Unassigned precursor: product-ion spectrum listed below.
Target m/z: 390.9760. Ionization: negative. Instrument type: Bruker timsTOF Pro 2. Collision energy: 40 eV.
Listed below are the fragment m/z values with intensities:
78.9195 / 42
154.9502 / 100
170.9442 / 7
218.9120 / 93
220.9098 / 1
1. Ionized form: [M-H]-
2. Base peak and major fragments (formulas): 218.9120 C6H4BrO2S-, 154.9502 C6H4Br-, 78.9195 Br-
3. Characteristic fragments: 78.9195 = bromide
4. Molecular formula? C16H13BrN2O3S
5. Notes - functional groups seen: aniline nitrogen, sulfonamide, benzene ring, aryl bromide
6. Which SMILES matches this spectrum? Cc1noc(-c2ccccc2)c1NS(=O)(=O)c1ccc(Br)cc1
